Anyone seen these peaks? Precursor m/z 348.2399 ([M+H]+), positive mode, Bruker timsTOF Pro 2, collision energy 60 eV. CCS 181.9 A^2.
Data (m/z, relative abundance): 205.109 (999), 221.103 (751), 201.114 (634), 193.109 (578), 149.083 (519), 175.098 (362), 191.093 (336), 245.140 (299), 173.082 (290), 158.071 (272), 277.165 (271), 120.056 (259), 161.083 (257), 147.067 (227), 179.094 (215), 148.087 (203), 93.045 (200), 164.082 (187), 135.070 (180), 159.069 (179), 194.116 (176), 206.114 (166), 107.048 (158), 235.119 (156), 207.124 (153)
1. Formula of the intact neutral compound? C18H29N5O2
2. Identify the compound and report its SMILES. COC1CC(CN2CCCC2)N(c2ccnc(N3CCOCC3)n2)C1
